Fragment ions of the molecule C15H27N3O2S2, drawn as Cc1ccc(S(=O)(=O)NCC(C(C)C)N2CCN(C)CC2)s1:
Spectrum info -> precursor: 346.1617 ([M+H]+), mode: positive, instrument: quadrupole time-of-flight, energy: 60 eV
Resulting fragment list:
Faint, below 5%: m/z 115.002, 113.108 [C6H13N2+], 69.033, 92.050 [C6H6N+], 112.113 [C7H14N+], 87.007, 68.980
Moderate, 5-30%: m/z 101.108 [C5H13N2+], 70.065 [C4H8N+], 99.092 [C5H11N2+], 162.970, 112.022, 98.085 [C5H10N2+]
Intense, above 30% of base peak: m/z 113.006, 160.973 [C5H5O2S2+], 97.011 [C5H5S+], 85.011 [C4H5S+]
CCS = 178.2
